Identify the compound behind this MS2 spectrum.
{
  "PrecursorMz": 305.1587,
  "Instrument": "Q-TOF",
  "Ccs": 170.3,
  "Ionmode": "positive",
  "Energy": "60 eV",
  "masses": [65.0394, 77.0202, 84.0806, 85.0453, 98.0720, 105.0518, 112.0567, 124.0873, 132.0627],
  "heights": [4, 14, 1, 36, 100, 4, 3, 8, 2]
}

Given [M+H]+, one obtains M = 305.1587 - 1.0073 = 304.1514 Da.
Mass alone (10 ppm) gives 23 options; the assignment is C13H19F3N4O, error +1.1 ppm, RDBE 5.
Key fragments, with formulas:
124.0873 C6H10N3+, loss of C7H10F3NO
105.0518 C5H7F2+, loss of C8H13FN4O
98.0720 C4H8N3+, loss of C9H12F3NO
85.0453 C5H6F+, loss of C8H14F2N4O
77.0202 C3H3F2+, loss of C10H17FN4O
Hence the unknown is Cc1nc(C)n(C2CN(C(=O)CC(C)(C)C(F)(F)F)C2)n1, corresponding to C13H19F3N4O.
Positional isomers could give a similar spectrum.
